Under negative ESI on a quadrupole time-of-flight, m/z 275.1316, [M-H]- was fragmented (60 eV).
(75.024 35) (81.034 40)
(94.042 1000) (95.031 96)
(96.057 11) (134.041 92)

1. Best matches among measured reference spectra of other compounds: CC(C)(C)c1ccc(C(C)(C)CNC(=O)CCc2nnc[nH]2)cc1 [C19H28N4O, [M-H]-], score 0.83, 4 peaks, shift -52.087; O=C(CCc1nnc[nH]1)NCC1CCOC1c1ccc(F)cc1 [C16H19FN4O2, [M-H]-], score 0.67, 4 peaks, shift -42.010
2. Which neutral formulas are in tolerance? C14H17FN4O (+0.9 ppm), C9H20N6O2S (+7.4 ppm), C15H26Cl2 (-8.3 ppm); 17 CHNOPSFCl formulas within 10 ppm
3. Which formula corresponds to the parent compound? C14H17FN4O
4. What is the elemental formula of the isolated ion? C14H16FN4O-
5. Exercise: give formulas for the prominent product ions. 134.041 C8H5FN-; 95.031 C6H4F-; 81.034 C5H5O-
6. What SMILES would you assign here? CC(c1nnc[nH]1)N1CCOC(c2cccc(F)c2)C1
